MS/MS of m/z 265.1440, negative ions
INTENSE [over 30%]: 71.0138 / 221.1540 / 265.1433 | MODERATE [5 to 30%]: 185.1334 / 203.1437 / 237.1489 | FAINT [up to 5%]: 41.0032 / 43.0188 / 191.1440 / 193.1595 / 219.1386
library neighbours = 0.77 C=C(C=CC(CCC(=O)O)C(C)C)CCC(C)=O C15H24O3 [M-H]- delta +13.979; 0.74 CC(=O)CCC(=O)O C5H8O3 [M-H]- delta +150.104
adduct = [M-H]-
formula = C15H22O4
fragments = 237.1489 C14H21O3-; 221.1540 C14H21O2-; 219.1386 C14H19O2-; 203.1437 C14H19O-; 193.1595 C13H21O-; 191.1440 C13H19O-; 185.1334 C14H17-; 71.0138 C3H3O2-
neutral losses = CO (carbon monoxide) to 237.1489; CO2 (carbon dioxide) to 221.1540; CH2O2 (formic acid (or H2O + CO)) to 219.1386
np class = Terpenoids; Sesquiterpenoids
groups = lactone; alcohol
smiles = CC1(C)CCCC2(C)C1CC=C1C(=O)OC(O)C12O
name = 1,9b-dihydroxy-6,6,9a-trimethyl-1,5,5a,7,8,9-hexahydrobenzo[e][2]benzofuran-3-one
instrument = Orbitrap ID-X
collision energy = 30% (normalized)
